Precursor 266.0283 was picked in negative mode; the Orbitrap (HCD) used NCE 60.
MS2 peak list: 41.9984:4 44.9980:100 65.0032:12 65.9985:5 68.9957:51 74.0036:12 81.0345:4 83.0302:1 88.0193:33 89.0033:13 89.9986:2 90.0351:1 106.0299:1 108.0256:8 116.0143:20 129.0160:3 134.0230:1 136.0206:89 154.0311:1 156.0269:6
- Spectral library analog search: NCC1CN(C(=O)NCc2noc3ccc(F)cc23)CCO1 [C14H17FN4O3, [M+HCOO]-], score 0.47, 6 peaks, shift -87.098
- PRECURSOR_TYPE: [M+HCOO]-
- Exact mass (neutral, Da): 221.0300
- Formula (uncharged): C8H6F3NO3
- Molecular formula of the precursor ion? C9H7F3NO5-
- Which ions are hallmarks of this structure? 41.9984 = cyanate
- Key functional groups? carboxylic acid, pyridine, trifluoromethyl
- Elucidated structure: O=C(O)c1cccn(CC(F)(F)F)c1=O
- Identify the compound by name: 2-Oxo-1-(2,2,2-trifluoroethyl)-1,2-dihydropyridine-3-carboxylic acid
